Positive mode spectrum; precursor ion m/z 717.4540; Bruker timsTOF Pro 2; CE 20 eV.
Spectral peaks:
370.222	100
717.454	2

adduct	[2M+Na]+
formula	C18H29N5O2
fragments	370.222 C18H29N5NaO2+
